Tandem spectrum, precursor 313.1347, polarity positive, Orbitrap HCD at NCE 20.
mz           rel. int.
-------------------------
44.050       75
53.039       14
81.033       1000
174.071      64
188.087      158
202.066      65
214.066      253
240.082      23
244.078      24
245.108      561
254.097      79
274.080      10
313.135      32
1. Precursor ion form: [M+H]+
2. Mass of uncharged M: 312.1274
3. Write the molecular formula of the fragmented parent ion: C18H18FN2O2+
4. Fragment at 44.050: C2H6N+
5. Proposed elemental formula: C18H17FN2O2
6. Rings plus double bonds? 11
7. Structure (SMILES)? CN(Cc1ccco1)C(=O)Cc1cccn1-c1ccc(F)cc1
8. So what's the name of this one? 2-[1-(4-FLUOROPHENYL)-1H-PYRROL-2-YL]-N-[(FURAN-2-YL)METHYL]-N-METHYLACETAMIDE
